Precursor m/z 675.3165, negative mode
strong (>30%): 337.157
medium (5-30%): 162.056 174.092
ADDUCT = [2M-H]-
FORMULA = C20H22N2O3
FRAGMENTS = 337.157 C20H21N2O3-, 174.092 C11H12NO-, 162.056 C9H8NO2-
RDBE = 11
GROUPS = amide; phenol; benzene ring; piperazine
SMILES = c1ccc(C(=O)N2CCN(C(=O)c3cccc(O)c3)CC2)c(C)c1C
INSTRUMENT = Bruker timsTOF Pro 2
COLLISION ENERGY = 60 eV
CCS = 248.8
